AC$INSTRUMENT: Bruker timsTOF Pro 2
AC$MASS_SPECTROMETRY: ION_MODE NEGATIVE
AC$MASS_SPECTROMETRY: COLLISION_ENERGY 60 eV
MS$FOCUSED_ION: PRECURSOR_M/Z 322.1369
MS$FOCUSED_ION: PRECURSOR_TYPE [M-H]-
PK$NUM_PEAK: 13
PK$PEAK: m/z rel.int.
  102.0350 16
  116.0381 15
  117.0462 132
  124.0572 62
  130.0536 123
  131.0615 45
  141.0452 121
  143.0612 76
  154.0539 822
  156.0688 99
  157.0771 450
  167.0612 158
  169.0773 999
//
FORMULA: C19H18FN3O
SMILES: c1(C)c(F)cccc1NC(=O)Cn1c(C2CC2)nc2ccccc21
NAME: 2-(2-cyclopropyl-1H-1,3-benzodiazol-1-yl)-N-(3-fluoro-2-methylphenyl)acetamide
